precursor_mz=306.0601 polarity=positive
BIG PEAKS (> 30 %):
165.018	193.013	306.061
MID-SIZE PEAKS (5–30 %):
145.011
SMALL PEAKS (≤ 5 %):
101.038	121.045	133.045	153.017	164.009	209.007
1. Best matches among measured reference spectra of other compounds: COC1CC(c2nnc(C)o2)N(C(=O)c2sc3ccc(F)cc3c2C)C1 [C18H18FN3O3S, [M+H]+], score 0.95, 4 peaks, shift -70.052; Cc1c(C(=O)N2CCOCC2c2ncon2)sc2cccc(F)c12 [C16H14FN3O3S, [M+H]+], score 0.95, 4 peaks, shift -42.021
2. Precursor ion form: [M+H-CH3OH]+
3. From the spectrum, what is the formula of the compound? C16H16FNO4S
4. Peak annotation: 209.007 C10H6FO2S+, 193.013 C10H6FOS+, 165.018 C9H6FS+
5. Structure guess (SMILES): COCc1c(C(=O)N2CCCC2C(=O)O)sc2cccc(F)c12
6. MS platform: Bruker timsTOF Pro 2
7. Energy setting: stepped 20/40/60 eV
8. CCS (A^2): 161.3
